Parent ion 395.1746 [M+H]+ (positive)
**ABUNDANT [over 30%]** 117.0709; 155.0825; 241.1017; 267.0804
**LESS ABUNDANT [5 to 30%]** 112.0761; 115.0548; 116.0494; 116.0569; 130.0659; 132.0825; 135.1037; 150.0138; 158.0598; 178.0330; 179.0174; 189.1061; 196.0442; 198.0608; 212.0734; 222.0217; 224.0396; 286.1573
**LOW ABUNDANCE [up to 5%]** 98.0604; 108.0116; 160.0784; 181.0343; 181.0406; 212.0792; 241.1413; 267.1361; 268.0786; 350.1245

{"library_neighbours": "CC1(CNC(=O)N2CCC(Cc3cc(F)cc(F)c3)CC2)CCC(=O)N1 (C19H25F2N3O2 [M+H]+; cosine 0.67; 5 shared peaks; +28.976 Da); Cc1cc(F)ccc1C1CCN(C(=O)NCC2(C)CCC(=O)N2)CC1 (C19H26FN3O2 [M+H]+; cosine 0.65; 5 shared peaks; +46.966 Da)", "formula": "C18H26N4O4S", "precursor_ion": "C18H27N4O4S+", "smiles": "CN(C)S(=O)(=O)c1cccc2c1CCN(C(=O)NCC1(C)CCC(=O)N1)C2", "instrument": "Bruker timsTOF Pro 2", "collision_energy": "40 eV", "ccs": "181.4"}
